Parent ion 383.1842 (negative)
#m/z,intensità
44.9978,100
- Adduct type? [M+HCOO]-
- Neutral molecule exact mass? 338.1855
- From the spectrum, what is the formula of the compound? C18H22N6O
- Resolved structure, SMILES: C1(Cn2cccn2)CC(O)C(NCc2ccc(-n3ccnn3)cc2)C1
- Instrument: Orbitrap ID-X
- Energy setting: NCE 20%
